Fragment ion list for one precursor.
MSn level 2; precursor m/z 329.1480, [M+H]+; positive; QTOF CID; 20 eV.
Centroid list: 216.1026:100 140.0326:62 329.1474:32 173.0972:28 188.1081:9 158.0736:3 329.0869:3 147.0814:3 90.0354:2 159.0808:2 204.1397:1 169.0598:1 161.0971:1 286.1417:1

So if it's [M+H]+, the molecule itself is 329.1480 - 1.0073 = 328.1407 Da.
How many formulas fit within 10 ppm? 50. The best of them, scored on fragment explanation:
C11H17FN8O3 -0.1 ppm, 100%
C12H21N6O3P -1.7 ppm, 100%
C16H19F3N2O2 +2.6 ppm, 100%
C14H24N4OS2 +4.8 ppm, 100%
C18H20N2O4 -4.8 ppm, 100%
Both C16H19F3N2O2 and C18H20N2O4 account for the product ions equally. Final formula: C16H19F3N2O2 (+2.6 ppm, RDBE 7).
Key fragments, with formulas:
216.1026 C13H14NO2+, loss of C3H6F3N
140.0326 C4H5F3NO+, loss of C12H15NO
Conclusion: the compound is COc1ccc2c(c1)C1(CC1)CN(C(=O)N(C)CC(F)(F)F)C2, formula C16H19F3N2O2.
